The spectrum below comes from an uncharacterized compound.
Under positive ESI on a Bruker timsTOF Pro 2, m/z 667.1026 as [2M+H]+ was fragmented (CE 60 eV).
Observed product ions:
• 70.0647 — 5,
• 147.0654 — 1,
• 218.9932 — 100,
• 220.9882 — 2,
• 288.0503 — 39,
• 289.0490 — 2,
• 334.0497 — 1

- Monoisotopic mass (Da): 333.0482
- Formula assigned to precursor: C26H27F4N2O10S2+
- Major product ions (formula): 70.0647 C4H8N+
- Which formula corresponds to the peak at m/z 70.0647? C4H8N+
- Class-specific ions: 70.0647 = pyrrolinium (proline/pyrrolidine immonium)
- Which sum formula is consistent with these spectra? C13H13F2NO5S
- Total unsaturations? 7
- Substructures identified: carboxylic acid; amide; sulfone; benzene ring; pyrrolidine
- Report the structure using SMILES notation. O=C(O)C1CCCN1C(=O)c1ccc(S(=O)(=O)C(F)F)cc1
